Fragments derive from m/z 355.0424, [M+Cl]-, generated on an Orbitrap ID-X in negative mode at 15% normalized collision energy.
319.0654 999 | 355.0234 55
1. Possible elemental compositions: C8H16Cl2F2N6O (-0.2 ppm), C17H12N4OS (-0.6 ppm), C10H15F3O8 (+3.4 ppm); 37 CHNOPSFCl formulas within 5 ppm
2. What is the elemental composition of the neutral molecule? C17H12N4OS
3. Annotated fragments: 319.0654 C17H11N4OS-
4. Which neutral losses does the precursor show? ClH (hydrogen chloride) to 319.0654
5. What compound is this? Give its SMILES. c12cc(NC(=O)c3cccs3)ccc1nn(-c1ccccc1)n2
